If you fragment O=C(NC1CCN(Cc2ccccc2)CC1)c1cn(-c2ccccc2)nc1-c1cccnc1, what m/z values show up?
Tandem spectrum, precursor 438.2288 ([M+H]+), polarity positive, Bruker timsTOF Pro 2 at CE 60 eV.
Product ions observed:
91.054 878
104.049 49
145.040 43
191.073 53
192.080 104
193.079 55
220.086 184
248.082 999
CCS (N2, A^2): 214.4
